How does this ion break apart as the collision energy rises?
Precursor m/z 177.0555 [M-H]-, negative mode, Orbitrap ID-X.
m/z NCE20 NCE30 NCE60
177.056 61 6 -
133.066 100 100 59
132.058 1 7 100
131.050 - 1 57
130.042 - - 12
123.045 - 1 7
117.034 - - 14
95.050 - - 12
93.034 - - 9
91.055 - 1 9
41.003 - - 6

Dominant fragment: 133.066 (C9H9O-) at low energy, 132.058 (C9H8O-) at high energy.
Top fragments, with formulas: 133.066 C9H9O-, 132.058 C9H8O-, 131.050 C9H7O-, 130.042 C9H6O-, 117.034 C8H5O-, 95.050 C6H7O-
Give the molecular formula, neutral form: C10H10O3
Structural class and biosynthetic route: Polyketides; Cyclic polyketides; Phthalide derivatives
Exam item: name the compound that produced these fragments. 3-ethyl-6-hydroxyphthalide
Proposed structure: CCC1OC(=O)c2cc(O)ccc21
